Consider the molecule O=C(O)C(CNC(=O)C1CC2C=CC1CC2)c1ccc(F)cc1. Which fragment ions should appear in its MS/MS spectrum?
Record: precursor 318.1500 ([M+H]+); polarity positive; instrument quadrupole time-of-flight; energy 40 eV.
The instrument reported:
**BIG PEAKS, above 30% of base peak** 79.055 107.086 [C8H11+]
**MID-SIZE PEAKS, 5-30%** 77.039 121.045 [C8H6F+] 138.072 [C8H9FN+] 146.040 [C9H5FN+] 164.052 [C9H7FNO+]
**SMALL PEAKS, below 5%** 91.055 125.040 [C7H6FO+] 135.081 [C9H11O+] 164.108 [C10H14NO+]
CCS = 172.3
